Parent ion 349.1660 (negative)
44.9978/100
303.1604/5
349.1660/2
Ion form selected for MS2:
[M+HCOO]-
Which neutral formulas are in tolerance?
C18H24O4 (+1.1 ppm), C9H18F2N10 (-2.0 ppm), C8H22F2N6O4 (+2.4 ppm), C19H20N4 (-3.3 ppm), C12H25N4O3P (+4.5 ppm); 10 CHNOPSFCl formulas within 5 ppm
What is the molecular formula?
C18H24O4
Formula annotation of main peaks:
303.1604 C18H23O4-
Neutral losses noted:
CH2O2 (formic acid from the adduct) to 303.1604
What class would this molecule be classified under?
Steroids and steroid derivatives
functional_groups:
phenol, alcohol, benzene ring, steroid-type tetracycle
Deduced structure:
C12C(O)C(O)C(O)C1(C)CCC1c3ccc(O)cc3CCC12
Putative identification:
Estetrol
Instrument:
Orbitrap ID-X
Energy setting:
NCE 20%
